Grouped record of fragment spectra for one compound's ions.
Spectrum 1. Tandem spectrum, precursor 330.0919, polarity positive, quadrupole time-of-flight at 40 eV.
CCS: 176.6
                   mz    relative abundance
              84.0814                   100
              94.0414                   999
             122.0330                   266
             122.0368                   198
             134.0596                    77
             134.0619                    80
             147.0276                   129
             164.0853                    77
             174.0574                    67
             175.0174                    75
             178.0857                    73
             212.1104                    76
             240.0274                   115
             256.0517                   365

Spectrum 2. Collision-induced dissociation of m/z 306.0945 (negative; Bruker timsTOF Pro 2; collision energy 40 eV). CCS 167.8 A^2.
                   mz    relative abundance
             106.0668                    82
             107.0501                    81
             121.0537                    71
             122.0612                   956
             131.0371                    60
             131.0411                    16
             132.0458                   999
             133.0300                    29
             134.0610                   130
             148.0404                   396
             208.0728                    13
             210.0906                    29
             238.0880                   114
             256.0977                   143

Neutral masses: 307.1027 from 330.0919 as [M+Na]+, 307.1018 from 306.0945 as [M-H]-.
formula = C16H15F2NO3
fragments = from the [M+Na]+ precursor, 178.0857 C10H12NO2+, 134.0596 C8H8NO+, 94.0414 C6H6O+
smiles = Cc1cccc(OC(F)F)c1NC(=O)C1CC1c1ccco1
